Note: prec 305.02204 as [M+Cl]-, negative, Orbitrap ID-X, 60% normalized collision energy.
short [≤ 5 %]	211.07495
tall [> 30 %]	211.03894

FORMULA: C15H10O5
RDBE: 11
GROUPS: carboxylic acid, benzene ring
SMILES: O=C(O)COc1ccc2c(=O)c3ccccc3oc2c1
